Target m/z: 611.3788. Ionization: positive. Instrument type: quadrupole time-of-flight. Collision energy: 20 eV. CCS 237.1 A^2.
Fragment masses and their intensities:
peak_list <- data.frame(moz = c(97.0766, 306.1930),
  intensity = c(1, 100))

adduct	[2M+H]+
formula	C15H23N5O2
smiles	CCC(NC(=O)NCc1c(C)n[nH]c1C)c1c(C)noc1C
